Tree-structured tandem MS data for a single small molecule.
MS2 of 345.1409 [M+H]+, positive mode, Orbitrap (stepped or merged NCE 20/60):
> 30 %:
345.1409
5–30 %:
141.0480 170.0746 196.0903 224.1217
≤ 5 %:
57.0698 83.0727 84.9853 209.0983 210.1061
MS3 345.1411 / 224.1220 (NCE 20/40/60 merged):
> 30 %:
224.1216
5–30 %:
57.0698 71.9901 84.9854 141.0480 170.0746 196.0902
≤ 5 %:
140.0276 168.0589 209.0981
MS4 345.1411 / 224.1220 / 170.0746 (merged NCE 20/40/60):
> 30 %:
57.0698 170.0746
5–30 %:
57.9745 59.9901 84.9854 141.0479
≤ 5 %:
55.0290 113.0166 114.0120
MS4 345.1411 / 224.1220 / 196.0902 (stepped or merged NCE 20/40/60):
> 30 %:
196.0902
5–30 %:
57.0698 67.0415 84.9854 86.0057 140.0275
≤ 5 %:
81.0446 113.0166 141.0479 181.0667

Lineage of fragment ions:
C14H25N4O2S2+, minus C3H7NO2S gives C11H18N3S+, minus C4H6 gives C7H12N3S+
C14H25N4O2S2+, minus C3H7NO2S gives C11H18N3S+, minus C2H4 gives C9H14N3S+
Assigned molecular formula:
C14H24N4O2S2
Proposed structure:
n1nc(C(C)(C)C)sc1N1CCCC(NS(=O)(=O)C2CC2)C1
